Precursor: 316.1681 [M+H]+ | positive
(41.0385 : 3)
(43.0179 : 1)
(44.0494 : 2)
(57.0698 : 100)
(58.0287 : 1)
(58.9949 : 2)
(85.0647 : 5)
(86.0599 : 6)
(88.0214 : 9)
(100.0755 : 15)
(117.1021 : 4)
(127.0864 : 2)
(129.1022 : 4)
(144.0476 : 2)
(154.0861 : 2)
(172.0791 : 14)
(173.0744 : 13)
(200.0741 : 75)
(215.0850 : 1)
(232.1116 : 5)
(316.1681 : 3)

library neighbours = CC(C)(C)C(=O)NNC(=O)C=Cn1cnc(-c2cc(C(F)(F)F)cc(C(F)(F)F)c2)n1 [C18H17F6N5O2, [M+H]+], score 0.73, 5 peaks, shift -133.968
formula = C14H25N3O3S
precursor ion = C14H26N3O3S+
fragments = 200.0741 C9H14NO2S+; 100.0755 C5H10NO+; 57.0698 C4H9+
smiles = O=C(N1CSCC1C(=O)NCCCNC(C)=O)C(C)(C)C
instrument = Orbitrap ID-X, MSn scans merged into one pseudo-MS2
collision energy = NCE 20/30/40/60 merged
